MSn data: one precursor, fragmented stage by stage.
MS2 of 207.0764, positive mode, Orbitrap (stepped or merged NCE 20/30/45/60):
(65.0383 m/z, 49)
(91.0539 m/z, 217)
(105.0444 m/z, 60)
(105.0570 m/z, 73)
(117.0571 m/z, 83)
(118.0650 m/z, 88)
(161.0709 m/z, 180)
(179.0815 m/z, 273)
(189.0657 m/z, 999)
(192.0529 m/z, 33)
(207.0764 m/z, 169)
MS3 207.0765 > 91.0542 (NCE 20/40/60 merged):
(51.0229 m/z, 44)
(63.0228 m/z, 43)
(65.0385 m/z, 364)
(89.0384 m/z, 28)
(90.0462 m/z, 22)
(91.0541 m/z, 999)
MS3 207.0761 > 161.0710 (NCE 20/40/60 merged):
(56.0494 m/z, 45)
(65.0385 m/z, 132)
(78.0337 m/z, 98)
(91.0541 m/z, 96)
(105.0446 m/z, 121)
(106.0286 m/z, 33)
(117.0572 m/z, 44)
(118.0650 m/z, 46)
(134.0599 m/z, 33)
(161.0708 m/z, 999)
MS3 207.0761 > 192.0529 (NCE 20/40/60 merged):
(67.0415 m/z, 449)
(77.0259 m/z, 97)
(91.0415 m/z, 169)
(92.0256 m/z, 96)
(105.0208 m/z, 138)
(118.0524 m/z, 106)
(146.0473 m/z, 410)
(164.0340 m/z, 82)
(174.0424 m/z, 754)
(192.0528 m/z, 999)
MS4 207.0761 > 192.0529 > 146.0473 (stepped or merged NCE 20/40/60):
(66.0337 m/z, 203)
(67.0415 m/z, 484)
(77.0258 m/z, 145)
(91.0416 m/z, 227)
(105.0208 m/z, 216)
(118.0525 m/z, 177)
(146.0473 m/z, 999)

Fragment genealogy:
C10H11N2O3+ -(CH2O2)-> C9H9N2O+
C10H11N2O3+ -(CH3)-> C9H8N2O3+ -(CH2O2)-> C8H6N2O+
{"adduct": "[M+H]+", "formula": "C10H10N2O3", "name": "3-(2-oxoimidazolidin-1-yl)benzoic acid", "smiles": "O=C(O)c1cccc(N2CCNC2=O)c1"}
